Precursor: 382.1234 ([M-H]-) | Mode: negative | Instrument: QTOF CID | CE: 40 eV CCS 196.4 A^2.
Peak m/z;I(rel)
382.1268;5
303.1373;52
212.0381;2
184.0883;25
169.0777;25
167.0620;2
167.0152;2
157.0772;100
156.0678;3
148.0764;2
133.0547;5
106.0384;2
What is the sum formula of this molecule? C20H21N3O3S. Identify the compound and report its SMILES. C(=O)(c1cccc(CS(C)(=O)=O)c1)N1CCCC1c1nc2ccccc2[nH]1.
